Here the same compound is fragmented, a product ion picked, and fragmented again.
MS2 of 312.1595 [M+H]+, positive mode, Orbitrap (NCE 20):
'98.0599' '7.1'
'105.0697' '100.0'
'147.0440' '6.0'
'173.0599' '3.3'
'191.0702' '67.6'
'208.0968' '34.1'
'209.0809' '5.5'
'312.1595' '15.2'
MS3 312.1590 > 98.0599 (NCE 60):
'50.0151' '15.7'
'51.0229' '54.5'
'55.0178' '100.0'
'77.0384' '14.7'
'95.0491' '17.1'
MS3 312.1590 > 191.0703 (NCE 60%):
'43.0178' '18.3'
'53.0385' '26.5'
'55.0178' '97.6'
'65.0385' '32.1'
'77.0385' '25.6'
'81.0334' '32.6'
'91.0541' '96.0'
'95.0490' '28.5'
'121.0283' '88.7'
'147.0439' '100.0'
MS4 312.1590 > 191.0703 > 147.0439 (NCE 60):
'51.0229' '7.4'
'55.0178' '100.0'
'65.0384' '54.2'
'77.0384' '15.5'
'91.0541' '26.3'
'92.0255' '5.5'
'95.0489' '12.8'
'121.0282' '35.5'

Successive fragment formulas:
C19H22NO3+ -(C14H14O2)-> C5H8NO+
C19H22NO3+ -(C8H11N)-> C11H11O3+ -(C2H4O)-> C9H7O2+
formula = C19H21NO3
smiles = CC(NC(=O)CCC1COc2ccccc2O1)c1ccccc1
